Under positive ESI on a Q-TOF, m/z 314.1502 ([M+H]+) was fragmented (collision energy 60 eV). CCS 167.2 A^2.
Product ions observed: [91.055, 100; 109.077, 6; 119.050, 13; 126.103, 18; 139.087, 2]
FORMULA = C17H19N3O3
SMILES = Cc1nc(C2CCCN(C(=O)C3COc4ccccc43)C2)no1
